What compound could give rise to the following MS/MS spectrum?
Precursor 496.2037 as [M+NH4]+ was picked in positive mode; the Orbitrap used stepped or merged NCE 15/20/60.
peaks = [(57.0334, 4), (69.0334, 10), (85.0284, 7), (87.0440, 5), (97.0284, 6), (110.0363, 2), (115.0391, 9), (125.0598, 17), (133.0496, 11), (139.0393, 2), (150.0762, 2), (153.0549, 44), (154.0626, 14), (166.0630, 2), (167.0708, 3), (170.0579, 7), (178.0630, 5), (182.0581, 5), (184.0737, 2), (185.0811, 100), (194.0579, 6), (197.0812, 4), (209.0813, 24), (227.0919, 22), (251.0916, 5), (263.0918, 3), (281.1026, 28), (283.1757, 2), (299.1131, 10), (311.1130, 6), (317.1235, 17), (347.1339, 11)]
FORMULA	C20H30O13
NAME	Kelampayoside A
SMILES	COc1cc(OC2OC(COC3OCC(O)(CO)C3O)C(O)C(O)C2O)cc(OC)c1OC
REPORTED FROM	Nauclea orientalis, Betula maximowicziana, Betula ermanii, Acer saccharum, among others
